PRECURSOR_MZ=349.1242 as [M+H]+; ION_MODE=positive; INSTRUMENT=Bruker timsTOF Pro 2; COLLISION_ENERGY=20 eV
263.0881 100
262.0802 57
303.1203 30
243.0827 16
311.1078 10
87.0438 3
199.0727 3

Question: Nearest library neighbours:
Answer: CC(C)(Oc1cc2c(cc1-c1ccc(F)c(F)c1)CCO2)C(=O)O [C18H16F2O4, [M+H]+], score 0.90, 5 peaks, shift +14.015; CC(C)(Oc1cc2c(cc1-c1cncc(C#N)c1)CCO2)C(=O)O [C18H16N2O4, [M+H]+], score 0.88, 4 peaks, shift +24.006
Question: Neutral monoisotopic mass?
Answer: 348.1173
Question: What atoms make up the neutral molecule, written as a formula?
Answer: C19H18F2O4
Question: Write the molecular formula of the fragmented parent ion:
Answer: C19H19F2O4+
Question: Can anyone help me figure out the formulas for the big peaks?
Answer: 303.1203 C18H17F2O2+, 263.0881 C15H13F2O2+, 262.0802 C15H12F2O2+
Question: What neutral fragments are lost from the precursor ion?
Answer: CH2O2 (formic acid (or H2O + CO)) to 303.1203
Question: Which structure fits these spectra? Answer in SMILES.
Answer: CC(C)(Oc1cc2c(cc1-c1cccc(C(F)F)c1)CCO2)C(=O)O
